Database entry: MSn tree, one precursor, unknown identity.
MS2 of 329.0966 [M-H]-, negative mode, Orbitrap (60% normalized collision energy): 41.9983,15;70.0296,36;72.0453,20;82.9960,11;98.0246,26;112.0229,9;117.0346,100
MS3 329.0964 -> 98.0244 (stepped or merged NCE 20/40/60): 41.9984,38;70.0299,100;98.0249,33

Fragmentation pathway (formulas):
C17H17N2O3S- -(C13H13NOS)-> C4H4NO2-
Formula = C17H18N2O3S
Smiles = CC(O)(CNC(=O)NCc1cccs1)c1cc2ccccc2o1
